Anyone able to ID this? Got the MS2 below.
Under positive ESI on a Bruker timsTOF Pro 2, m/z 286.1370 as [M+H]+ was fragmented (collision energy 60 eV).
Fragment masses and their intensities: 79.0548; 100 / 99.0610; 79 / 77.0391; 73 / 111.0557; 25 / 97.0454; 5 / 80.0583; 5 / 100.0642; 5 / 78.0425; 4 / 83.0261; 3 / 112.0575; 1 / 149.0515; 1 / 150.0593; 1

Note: [M+H]+ assumed; M = 286.1370 - 1.0073 = 285.1297 Da.
10 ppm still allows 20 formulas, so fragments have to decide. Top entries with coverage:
C15H21ClFNO +0.5 ppm, 86%
C14H21FNO2P +1.2 ppm, 96%
C13H17F2N3O2 +2.9 ppm, 98%
C13H20FN3OS -4.9 ppm, 97%
C16H16FN3O +7.0 ppm, 96%
No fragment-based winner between C13H17F2N3O2 and C13H20FN3OS; C13H17F2N3O2 is assigned (+2.9 ppm, RDBE 6).
My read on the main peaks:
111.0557 C5H7N2O+, loss of C8H11F2NO
99.0610 C6H8F+, loss of C7H10FN3O2
79.0548 C6H7+, loss of C7H11F2N3O2
77.0391 C6H5+, loss of C7H13F2N3O2
Match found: C13H17F2N3O2 / Cc1noc(C2CN(C(=O)C3CCCC(F)(F)C3)C2)n1
